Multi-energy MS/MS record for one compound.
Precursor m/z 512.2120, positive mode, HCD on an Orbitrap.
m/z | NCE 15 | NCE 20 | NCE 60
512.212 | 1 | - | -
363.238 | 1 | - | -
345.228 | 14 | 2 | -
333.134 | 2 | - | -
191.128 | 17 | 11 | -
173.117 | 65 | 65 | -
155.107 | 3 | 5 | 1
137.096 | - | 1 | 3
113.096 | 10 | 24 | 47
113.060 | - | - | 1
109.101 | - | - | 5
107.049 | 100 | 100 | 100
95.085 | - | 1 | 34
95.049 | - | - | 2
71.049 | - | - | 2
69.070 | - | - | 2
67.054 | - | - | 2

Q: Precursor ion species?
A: [M+NH4]+
Q: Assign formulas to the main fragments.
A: 107.049 C7H7O+, 95.085 C7H11+
Q: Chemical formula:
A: C24H30O11
Q: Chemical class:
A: Organooxygen compounds / Carbohydrates and carbohydrate conjugates
Q: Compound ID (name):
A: challenge-204
Q: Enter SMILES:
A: CC(O)C(O)(Cc1ccc(O)cc1)C(=O)OCc1ccc(OC2OC(CO)C(O)C(O)C2O)cc1
